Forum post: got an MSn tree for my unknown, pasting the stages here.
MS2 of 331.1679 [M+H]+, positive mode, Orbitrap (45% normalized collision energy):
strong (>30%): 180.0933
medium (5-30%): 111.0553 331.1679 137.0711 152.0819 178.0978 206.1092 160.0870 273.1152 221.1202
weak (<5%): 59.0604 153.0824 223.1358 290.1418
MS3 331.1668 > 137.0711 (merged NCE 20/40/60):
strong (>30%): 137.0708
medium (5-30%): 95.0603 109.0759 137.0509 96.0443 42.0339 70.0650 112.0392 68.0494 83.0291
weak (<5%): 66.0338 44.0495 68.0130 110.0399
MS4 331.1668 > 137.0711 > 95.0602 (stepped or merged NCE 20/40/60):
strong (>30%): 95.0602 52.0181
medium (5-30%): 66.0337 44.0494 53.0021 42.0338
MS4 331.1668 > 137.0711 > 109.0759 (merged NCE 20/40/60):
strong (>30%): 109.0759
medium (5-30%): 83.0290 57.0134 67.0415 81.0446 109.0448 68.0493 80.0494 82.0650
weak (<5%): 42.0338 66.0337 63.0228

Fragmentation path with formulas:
C16H20FN6O+ -(C9H11FN4)-> C7H9N2O+ -(C2H2O)-> C5H7N2+
C16H20FN6O+ -(C9H11FN4)-> C7H9N2O+ -(CO)-> C6H9N2+
{"formula": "C16H19FN6O", "smiles": "Cn1cnc(N2CCN(c3ncnc(C4CC4)c3F)CC2)cc1=O"}
